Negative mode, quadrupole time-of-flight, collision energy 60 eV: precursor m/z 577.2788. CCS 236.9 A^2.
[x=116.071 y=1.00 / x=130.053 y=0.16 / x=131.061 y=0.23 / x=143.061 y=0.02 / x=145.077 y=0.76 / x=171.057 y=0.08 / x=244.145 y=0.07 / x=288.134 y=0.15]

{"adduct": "[2M-H]-", "formula": "C15H19N3O3", "fragments": "145.077 C9H9N2-; 131.061 C8H7N2-; 116.071 C5H10NO2-", "name": "(2R)-3-methyl-2-[2-(2-methyl-1H-1,3-benzodiazol-1-yl)acetamido]butanoic acid", "smiles": "Cc1nc2ccccc2n1CC(=O)NC(C(=O)O)C(C)C"}
